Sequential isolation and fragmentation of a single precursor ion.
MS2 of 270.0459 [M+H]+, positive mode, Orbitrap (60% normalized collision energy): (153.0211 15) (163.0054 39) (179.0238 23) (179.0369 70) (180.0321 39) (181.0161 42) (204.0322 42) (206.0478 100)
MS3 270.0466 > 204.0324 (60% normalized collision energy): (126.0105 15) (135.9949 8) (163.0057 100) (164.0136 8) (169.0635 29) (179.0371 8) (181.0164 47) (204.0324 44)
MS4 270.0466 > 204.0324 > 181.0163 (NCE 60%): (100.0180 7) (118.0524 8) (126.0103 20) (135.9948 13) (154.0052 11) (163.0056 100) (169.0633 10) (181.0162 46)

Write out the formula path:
C11H13ClN3OS+ -(CH6OS)-> C10H7ClN3+
Question: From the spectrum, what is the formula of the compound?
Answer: C11H12ClN3OS
Question: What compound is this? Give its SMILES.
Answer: C[S+]([O-])CCNc1ccc2cc(Cl)cnc2n1
